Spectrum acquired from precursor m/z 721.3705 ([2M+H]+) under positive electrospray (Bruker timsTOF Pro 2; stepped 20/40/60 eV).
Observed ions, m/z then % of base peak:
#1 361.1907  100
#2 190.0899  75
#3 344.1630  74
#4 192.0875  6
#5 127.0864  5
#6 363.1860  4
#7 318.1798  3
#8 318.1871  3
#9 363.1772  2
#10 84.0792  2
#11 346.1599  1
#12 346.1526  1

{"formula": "C15H28N4O4S", "fragments": "361.1907 C15H29N4O4S+, 344.1630 C15H26N3O4S+, 190.0899 C8H16NO2S+, 127.0864 C6H11N2O+", "groups": "amide, sulfonamide, urea, piperidine", "smiles": "CCCCC(C(=O)N1CCC(NC(N)=O)CC1)N1CCCS1(=O)=O"}
